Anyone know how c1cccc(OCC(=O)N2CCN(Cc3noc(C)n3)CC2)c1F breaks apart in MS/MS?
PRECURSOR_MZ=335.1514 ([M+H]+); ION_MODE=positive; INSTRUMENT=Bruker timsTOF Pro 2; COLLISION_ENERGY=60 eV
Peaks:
Dominant (>30%) | 69.045 [C3H5N2+]; 70.065 [C4H8N+]; 77.039 [C6H5+]; 82.065 [C5H8N+]; 95.030 [C6H4F+]; 97.045 [C6H6F+]; 97.076 [C5H9N2+]; 125.040 [C7H6FO+]
